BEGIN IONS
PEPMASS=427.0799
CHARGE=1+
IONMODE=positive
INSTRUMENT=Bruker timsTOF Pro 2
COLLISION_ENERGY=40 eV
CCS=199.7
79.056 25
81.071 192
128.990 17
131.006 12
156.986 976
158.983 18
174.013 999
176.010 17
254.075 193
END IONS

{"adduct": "[M+H]+", "formula": "C20H18Cl2F2N2O2", "fragments": "81.071 C6H9+", "groups": "amide; benzene ring; aryl fluoride; aryl chloride", "name": "2-chloro-N-[4-(2-chloro-4-fluorobenzamido)cyclohexyl]-4-fluorobenzamide", "smiles": "O=C(NC1CCC(NC(=O)c2ccc(F)cc2Cl)CC1)c1ccc(F)cc1Cl"}
